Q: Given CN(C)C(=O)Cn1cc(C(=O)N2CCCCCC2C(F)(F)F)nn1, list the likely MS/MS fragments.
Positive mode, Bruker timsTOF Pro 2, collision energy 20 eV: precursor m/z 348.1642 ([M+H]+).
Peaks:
86.0603/246; 125.0715/37; 153.0665/1000; 155.0805/69; 181.0725/40; 218.0785/40; 219.1102/49; 247.1061/55; 320.1580/109; 348.1642/158
CCS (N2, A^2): 176.7
